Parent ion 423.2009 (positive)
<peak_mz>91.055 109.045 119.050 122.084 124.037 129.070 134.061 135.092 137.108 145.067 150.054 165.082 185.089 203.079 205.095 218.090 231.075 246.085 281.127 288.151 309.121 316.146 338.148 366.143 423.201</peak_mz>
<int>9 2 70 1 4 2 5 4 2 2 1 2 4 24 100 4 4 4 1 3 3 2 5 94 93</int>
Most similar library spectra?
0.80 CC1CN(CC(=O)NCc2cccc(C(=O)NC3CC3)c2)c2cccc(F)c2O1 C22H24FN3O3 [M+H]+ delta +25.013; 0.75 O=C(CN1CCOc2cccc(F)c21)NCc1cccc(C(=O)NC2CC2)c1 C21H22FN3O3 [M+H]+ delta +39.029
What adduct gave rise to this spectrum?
[M+H]+
Monoisotopic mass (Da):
422.1930
What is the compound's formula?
C21H25F3N4O2
Assign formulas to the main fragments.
366.143 C18H19F3N3O2+, 338.148 C17H19F3N3O+, 231.075 C10H10F3N2O+, 205.095 C9H12F3N2+, 203.079 C9H10F3N2+, 134.061 C8H8NO+, 119.050 C8H7O+, 91.055 C7H7+
Anything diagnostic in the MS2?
91.055 = benzyl/tropylium
Resolved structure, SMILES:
Cc1nn(CC(F)(F)F)c(C)c1C(C)C(=O)NCc1cccc(C(=O)NC2CC2)c1
Instrument:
Bruker timsTOF Pro 2
Collision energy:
20/40/60 eV combined
CCS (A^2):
191.8
